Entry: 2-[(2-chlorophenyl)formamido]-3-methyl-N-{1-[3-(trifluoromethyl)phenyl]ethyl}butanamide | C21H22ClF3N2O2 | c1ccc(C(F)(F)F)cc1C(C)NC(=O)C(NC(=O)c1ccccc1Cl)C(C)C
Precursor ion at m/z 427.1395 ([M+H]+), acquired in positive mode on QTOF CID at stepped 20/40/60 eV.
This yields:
	138.995 | 1.000 [C7H4ClO+]
	210.068 | 0.465 [C11H13ClNO+]
	238.063 | 0.240 [C12H13ClNO2+]
	111.000 | 0.073
	173.058 | 0.054 [C9H8F3+]
	133.045 | 0.026 [C9H6F+]
	153.052 | 0.025
CCS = 198.6
